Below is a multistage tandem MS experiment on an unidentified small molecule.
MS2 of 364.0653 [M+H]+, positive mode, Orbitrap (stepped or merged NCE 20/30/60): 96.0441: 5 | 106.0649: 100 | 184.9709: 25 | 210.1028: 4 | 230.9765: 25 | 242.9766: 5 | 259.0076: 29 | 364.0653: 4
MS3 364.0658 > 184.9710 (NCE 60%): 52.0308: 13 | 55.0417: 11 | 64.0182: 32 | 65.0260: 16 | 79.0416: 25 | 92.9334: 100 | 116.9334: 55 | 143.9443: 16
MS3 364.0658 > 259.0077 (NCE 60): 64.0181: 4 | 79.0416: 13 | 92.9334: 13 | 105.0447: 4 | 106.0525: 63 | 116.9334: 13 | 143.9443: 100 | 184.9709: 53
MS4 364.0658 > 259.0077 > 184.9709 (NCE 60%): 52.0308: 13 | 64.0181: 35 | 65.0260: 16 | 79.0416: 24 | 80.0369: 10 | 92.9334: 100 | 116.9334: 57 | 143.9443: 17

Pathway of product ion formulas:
C16H19BrN3O2+ -(C10H13NO2)-> C6H6BrN2+
C16H19BrN3O2+ -(C7H7N)-> C9H12BrN2O2+ -(C3H6O2)-> C6H6BrN2+
1. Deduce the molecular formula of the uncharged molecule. C16H18BrN3O2
2. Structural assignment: CCOC(=O)c1nc(N(C)CCc2ccccn2)ccc1Br
